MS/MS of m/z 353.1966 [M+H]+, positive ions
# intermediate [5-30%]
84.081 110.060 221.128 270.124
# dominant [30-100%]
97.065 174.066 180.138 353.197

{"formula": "C20H24N4O2", "fragments": "180.138 C11H18NO+; 174.066 C9H8N3O+; 110.060 C6H8NO+; 97.065 C6H9O+; 84.081 C5H10N+", "diagnostic_ions": "84.081 = tetrahydropyridinium (piperidine type)", "smiles": "CC1(C)CC1C(=O)N1CCC(Oc2ncc(-c3ccncc3)cn2)CC1", "instrument": "Orbitrap ID-X", "collision_energy": "20% (normalized)"}
